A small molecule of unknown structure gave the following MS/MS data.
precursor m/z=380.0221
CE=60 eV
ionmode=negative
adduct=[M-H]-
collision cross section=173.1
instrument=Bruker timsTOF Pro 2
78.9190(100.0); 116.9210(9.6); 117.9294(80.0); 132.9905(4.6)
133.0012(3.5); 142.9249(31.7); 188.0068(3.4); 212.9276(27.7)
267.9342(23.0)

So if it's [M-H]-, the molecule itself is 380.0221 + 1.0073 = 381.0294 Da.
Elemental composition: C13H15BrF3N3O2, -1.6 ppm, RDBE 6.
Major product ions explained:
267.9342 C6H2BrF3N3O-, loss of C7H12O
212.9276 C4HBrF3N2-, loss of C9H13NO2
188.0068 C6HF3N3O-, loss of C7H13BrO
142.9249 C3BrN2-, loss of C10H14F3NO2
133.0012 C4F3N2-, loss of C9H14BrNO2
78.9190 Br-, loss of C13H14F3N3O2; bromide
In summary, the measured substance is c1(C(F)(F)F)[nH]nc(C(=O)N2CCC2C2CCOCC2)c1Br, of composition C13H15BrF3N3O2.
